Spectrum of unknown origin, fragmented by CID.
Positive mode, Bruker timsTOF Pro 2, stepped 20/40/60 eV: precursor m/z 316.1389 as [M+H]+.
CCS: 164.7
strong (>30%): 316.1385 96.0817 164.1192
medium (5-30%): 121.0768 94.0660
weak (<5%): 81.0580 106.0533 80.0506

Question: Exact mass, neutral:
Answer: 315.1307
Question: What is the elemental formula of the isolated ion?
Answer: C13H17F3N5O+
Question: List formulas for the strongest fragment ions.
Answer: 96.0817 C6H10N+
Question: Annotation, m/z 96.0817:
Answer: C6H10N+
Question: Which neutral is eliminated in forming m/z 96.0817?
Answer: C7H7F3N4O
Question: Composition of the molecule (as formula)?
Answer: C13H16F3N5O
Question: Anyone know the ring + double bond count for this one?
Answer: 7
Question: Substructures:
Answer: tertiary amine, piperidine, imidazole, trifluoromethyl
Question: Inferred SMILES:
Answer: FC(F)(F)Cc1noc(CN2CCC(c3ncc[nH]3)CC2)n1
Question: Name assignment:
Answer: 4-(1H-imidazol-2-yl)-1-{[3-(2,2,2-trifluoroethyl)-1,2,4-oxadiazol-5-yl]methyl}piperidine
